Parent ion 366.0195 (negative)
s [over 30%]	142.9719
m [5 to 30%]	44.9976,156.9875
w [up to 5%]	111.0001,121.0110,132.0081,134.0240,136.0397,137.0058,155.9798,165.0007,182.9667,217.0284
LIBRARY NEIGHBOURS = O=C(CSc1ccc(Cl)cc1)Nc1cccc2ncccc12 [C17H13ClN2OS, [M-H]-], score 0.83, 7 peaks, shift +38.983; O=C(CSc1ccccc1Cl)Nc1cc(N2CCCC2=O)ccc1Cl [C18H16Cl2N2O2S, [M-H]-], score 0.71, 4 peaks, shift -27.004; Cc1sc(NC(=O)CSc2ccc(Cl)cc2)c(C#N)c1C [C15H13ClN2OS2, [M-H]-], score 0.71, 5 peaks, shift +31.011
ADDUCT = [M+HCOO]-
NEUTRAL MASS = 321.0226
CANDIDATE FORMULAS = C7H11Cl2F2N5O3 (+1.9 ppm), C11H2F3N7O2 (-2.8 ppm), C13H11ClF3NOS (+3.4 ppm), C14H12NO4PS (-3.6 ppm), C15H12ClNO3S (-4.2 ppm); 43 CHNOPSFCl formulas within 5 ppm
FORMULA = C15H12ClNO3S
PRECURSOR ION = C16H13ClNO5S-
FRAGMENTS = 182.9667 C8H4ClOS-; 156.9875 C7H6ClS-; 142.9719 C6H4ClS-; 111.0001 C6H4Cl-; 44.9976 CHO2-
RDBE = 10
SMILES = c1cc(SCC(=O)Nc2ccc3c(c2)OCO3)ccc1Cl
INSTRUMENT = Orbitrap ID-X
COLLISION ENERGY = 60% (normalized)
